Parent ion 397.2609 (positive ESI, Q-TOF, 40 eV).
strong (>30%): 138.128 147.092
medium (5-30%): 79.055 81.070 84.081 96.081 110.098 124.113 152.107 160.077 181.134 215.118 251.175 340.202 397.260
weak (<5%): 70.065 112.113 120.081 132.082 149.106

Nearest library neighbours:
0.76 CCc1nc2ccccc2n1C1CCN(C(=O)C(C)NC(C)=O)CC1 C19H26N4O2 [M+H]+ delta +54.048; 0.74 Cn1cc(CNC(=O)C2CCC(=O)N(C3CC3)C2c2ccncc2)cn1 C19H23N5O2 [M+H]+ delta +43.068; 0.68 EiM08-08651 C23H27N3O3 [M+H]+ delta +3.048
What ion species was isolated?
[M+H]+
Which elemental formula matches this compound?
C23H32N4O2
Parent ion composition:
C23H33N4O2+
Any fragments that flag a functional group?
84.081 = tetrahydropyridinium (piperidine type)
Groups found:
amide; lactam; tertiary amine; pyridine; piperidine
Please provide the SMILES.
n1ccc(C2C(C(=O)NCC3CCCCN3C3CC3)CCC(=O)N2C2CC2)cc1
Proper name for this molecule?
(2S,3S)-1-cyclopropyl-N-[(1-cyclopropylpiperidin-2-yl)methyl]-6-oxo-2-(pyridin-4-yl)piperidine-3-carboxamide
